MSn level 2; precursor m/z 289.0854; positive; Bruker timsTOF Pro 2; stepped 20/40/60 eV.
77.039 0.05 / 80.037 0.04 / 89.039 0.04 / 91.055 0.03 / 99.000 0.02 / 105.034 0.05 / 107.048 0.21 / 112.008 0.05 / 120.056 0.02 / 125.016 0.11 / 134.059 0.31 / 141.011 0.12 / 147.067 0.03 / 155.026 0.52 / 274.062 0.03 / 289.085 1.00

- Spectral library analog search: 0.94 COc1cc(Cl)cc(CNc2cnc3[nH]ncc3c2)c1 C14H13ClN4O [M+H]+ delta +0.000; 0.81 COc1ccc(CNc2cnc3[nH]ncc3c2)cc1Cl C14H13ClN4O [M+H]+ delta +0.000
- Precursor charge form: [M+H]+
- neutral_monoisotopic_mass: 288.0778
- Which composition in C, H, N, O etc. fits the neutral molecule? C14H13ClN4O
- For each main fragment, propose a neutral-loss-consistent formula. 155.026 C8H8ClO+, 134.059 C8H8NO+, 107.048 C7H7O+
- Which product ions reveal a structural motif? 125.016 = chlorobenzyl, 91.055 = benzyl/tropylium, 77.039 = phenyl
- Present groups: methoxy, benzene ring, pyridine, pyrazole, aryl chloride
- Compound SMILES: COc1cc(CNc2cnc3[nH]ncc3c2)ccc1Cl
